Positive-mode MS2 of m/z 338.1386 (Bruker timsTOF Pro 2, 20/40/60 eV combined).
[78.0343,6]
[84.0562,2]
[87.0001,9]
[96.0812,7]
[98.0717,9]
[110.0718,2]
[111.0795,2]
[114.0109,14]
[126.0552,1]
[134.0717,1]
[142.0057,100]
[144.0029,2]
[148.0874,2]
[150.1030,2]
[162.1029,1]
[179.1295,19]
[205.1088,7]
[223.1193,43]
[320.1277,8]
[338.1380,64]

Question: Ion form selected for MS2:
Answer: [M+H]+
Question: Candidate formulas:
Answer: C15H20ClN5O2 (+2.3 ppm), C8H22F3N7S2 (-5.0 ppm), C16H15N7O2 (+7.7 ppm), C16H23N3OS2 (+9.1 ppm); 56 CHNOPSFCl formulas within 10 ppm
Question: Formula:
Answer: C15H20ClN5O2
Question: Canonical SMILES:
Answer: Cn1cc(Cl)cc1C(=O)N1CCCC(O)(Cc2nncn2C)C1
